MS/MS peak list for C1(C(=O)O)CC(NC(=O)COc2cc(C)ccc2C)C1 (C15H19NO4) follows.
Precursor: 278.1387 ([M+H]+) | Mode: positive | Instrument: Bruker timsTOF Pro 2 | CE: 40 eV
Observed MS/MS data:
large [over 30%]: 84.0446, 105.0696, 107.0860, 135.0807, 139.0633
medium [5 to 30%]: 77.0382, 80.0489, 91.0543, 98.0595, 103.0555, 163.0772
small [up to 5%]: 70.0655, 81.0338, 99.0446, 117.0689, 173.0837
CCS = 250.1
